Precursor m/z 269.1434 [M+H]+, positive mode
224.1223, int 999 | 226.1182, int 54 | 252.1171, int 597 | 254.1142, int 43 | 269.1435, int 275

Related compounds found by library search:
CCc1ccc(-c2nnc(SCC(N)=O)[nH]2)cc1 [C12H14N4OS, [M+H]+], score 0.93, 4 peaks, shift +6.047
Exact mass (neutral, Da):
268.1358
Which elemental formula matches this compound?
C12H20N4OS
Report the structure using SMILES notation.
CC(Sc1nc(CCC2CCCC2)n[nH]1)C(N)=O
MS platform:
Bruker timsTOF Pro 2
Energy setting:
20 eV
Collision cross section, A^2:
166.8
